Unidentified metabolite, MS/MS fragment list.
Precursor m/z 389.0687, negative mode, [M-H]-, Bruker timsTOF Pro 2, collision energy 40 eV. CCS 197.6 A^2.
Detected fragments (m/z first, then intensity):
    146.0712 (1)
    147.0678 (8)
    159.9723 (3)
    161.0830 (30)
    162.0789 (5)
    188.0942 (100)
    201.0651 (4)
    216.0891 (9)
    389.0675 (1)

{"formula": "C17H16Cl2N6O", "smiles": "CCc1cc(NC2CCN(c3ccc(Cl)c(Cl)c3)C2=O)n2ncnc2n1", "name": "1-(3,4-dichlorophenyl)-3-({5-ethyl-[1,2,4]triazolo[1,5-a]pyrimidin-7-yl}amino)pyrrolidin-2-one"}
